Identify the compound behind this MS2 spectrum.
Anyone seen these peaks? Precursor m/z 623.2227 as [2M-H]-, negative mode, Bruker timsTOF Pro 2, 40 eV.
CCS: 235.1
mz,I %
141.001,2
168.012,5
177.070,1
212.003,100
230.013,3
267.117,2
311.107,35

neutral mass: 312.1144
formula: C14H20N2O4S
groups: carboxylic acid, sulfonamide, benzene ring
smiles: CCN(CC1CC1)S(=O)(=O)NCc1cccc(C(=O)O)c1
